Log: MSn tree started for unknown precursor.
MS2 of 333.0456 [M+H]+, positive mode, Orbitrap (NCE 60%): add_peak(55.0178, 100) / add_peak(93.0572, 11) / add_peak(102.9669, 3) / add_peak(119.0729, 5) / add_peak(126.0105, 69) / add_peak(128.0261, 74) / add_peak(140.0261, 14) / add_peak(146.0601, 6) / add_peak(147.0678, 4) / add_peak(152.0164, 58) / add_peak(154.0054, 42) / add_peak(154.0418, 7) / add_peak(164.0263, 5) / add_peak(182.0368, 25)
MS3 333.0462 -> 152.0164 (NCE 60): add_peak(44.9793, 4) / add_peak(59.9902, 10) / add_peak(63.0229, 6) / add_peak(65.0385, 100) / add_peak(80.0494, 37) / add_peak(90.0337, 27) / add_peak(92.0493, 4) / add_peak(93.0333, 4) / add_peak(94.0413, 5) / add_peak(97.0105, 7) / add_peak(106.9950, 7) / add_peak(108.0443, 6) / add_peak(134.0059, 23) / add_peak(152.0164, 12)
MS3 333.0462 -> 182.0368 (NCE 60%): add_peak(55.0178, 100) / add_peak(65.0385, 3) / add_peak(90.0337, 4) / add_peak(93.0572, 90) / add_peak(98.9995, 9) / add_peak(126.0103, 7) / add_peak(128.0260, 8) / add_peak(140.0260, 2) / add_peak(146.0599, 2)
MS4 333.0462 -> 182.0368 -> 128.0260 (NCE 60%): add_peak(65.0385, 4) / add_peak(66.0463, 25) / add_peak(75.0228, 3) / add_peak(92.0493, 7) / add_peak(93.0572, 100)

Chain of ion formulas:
C16H14ClN2O2S+ -(C9H8ClNO)-> C7H6NOS+
C16H14ClN2O2S+ -(C7H5NOS)-> C9H9ClNO+ -(C3H2O)-> C6H7ClN+
1. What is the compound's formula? C16H13ClN2O2S
2. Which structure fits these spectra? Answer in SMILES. O=C(CCSc1nc2ccccc2o1)Nc1ccccc1Cl
3. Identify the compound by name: 3-(1,3-benzoxazol-2-ylsulfanyl)-N-(2-chlorophenyl)propanamide
